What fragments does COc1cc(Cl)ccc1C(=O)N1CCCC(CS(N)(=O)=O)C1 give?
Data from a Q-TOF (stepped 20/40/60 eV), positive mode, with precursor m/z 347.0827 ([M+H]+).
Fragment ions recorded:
77.039 = 4 C6H5+ | 111.000 = 11 C6H4Cl+ | 125.987 = 13 | 153.982 = 3 C7H3ClO2+
169.006 = 100 C8H6ClO2+ | 347.083 = 12 C14H20ClN2O4S+
